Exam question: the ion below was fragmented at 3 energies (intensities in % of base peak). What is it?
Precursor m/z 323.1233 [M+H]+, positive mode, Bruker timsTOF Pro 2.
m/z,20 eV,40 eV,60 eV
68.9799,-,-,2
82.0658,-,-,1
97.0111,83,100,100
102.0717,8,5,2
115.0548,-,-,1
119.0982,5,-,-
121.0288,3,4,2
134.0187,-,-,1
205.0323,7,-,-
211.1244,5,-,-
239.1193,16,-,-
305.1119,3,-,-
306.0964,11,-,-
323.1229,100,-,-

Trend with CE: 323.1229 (C16H20FN2O2S+) dominant early, 97.0111 (C5H5S+) dominant late.
FRAGMENTS: 306.0964 C16H17FNO2S+, 239.1193 C12H16FN2O2+, 97.0111 C5H5S+
FORMULA: C16H19FN2O2S
SMILES: C(=O)(Cc1ccoc1)NCC1CC(F)CN1Cc1cccs1
NAME: N-{[(2S,4S)-4-fluoro-1-[(thiophen-2-yl)methyl]pyrrolidin-2-yl]methyl}-2-(furan-3-yl)acetamide
